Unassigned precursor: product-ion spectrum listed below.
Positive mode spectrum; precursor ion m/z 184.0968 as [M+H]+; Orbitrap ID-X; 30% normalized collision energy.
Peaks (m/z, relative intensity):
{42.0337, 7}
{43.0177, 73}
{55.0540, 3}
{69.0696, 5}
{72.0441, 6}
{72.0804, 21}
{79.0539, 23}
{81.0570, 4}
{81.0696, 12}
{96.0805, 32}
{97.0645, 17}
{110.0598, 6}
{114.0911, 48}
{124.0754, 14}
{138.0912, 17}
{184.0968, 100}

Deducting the [M+H]+ adduct from the precursor gives 184.0968 - 1.0073 = 183.0895 Da.
Of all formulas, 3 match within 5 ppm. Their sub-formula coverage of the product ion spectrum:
C9H13NO3 -0.1 ppm, 100%
C7H15F2NS +1.1 ppm, 13%
C4H14ClN5O +4.6 ppm, 7%
No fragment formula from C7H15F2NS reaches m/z 43.0177, yet C9H13NO3 explains it as C2H3O+.
Most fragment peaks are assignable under C9H13NO3, so it is kept (-0.1 ppm, RDBE 4).
Assign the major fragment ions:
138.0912 C8H12NO+, loss of formic acid (or H2O + CO) (CH2O2)
124.0754 C7H10NO+, loss of C2H4O2
110.0598 C6H8NO+, loss of C3H6O2
96.0805 C6H10N+, loss of C3H4O3
81.0570 C5H7N+, loss of C4H7O3
55.0540 C4H7+, loss of C5H7NO3
43.0177 C2H3O+, loss of C7H11NO2
Proposed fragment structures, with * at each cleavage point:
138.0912 *C(CC)c1c(C)noc1C
110.0598 *C(*)c1c(C)noc1C
Best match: CCC(C(=O)O)c1c(C)noc1C [C9H13NO3]
WARNING: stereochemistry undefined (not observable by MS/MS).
